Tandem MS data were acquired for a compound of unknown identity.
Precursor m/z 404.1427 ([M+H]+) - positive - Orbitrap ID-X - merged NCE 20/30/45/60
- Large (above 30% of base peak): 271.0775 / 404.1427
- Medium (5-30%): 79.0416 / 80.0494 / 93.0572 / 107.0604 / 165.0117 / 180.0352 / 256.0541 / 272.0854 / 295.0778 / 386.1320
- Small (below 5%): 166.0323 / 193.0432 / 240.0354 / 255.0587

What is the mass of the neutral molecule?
403.1354
Molecular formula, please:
C23H21N3O2S
DBE:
15
Annotated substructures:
amide, methoxy, benzene ring, pyridine, thiazole
Structural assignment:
COc1ccc2nc(N(Cc3ccncc3)C(=O)CCc3ccccc3)sc2c1
